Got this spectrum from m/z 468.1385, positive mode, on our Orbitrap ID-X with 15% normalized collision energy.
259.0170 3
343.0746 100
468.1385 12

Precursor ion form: [M+H]+
Which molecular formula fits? C24H22FN3O4S
Key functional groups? amide, thioether, benzene ring, furan, pyrimidine, aryl fluoride
Candidate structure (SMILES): O=C(CSc1nc2c(oc3ccccc32)c(=O)n1CC1CCCO1)NCc1ccc(F)cc1
